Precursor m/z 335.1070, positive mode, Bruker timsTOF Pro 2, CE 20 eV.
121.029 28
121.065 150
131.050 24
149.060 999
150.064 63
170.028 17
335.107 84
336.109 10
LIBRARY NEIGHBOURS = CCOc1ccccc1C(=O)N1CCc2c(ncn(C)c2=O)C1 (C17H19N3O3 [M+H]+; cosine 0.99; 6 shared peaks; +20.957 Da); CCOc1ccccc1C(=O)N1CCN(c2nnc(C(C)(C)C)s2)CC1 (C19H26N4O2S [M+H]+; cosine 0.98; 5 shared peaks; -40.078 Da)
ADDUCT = [M+H]+
FORMULA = C16H18N2O4S
RDBE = 9
SMILES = CCOC(=O)c1csc(CNC(=O)c2ccccc2OCC)n1
NAME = ethyl 2-{[(2-ethoxyphenyl)formamido]methyl}-1,3-thiazole-4-carboxylate
